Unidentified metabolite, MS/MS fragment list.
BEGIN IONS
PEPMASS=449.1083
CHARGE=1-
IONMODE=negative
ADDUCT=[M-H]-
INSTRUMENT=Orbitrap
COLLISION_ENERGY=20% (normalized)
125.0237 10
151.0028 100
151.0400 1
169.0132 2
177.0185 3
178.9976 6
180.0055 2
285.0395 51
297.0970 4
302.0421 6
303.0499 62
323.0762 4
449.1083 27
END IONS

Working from [M-H]-: M = 449.1083 + 1.0073 = 450.1156 Da.
There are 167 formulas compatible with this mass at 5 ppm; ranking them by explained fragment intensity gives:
C20H17F3N4O5 +1.0 ppm, 100%
C21H22O11 -1.4 ppm, 100%
C15H23FN6O5S2 +0.1 ppm, 98%
C21H21F2N2O5P -0.1 ppm, 98%
C15H15FN10O6 -1.0 ppm, 98%
Result: C21H22O11 (-1.4 ppm, RDBE 11). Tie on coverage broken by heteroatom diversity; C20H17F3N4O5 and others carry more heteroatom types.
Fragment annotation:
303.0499 C15H11O7-, loss of an anhydro-deoxyhexose (C6H10O4)
302.0421 C15H10O7-, loss of C6H11O4
285.0395 C15H9O6-, loss of C6H12O5
151.0028 C7H3O4-, loss of C14H18O7
125.0237 C6H5O3-, loss of C15H16O8
Candidate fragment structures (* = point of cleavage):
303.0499 *OC1C(=O)c2c(O)cc(O)cc2OC1c1ccc(O)c(O)c1
302.0421 *OC1C(=O)c2c(O)cc(O)cc2OC1c1ccc(O)c(O)c1
285.0395 *C1C(=O)c2c(O)cc(O)cc2OC1c1ccc(O)c(O)c1
151.0028 *Oc1cc(O)cc(O)c1C(*)=O
Note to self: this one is CC1OC(OC2C(=O)c3c(O)cc(O)cc3OC2c2ccc(O)c(O)c2)C(O)C(O)C1O, C21H22O11.
Biosynthetic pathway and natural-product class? Shikimates and Phenylpropanoids > Flavonoids
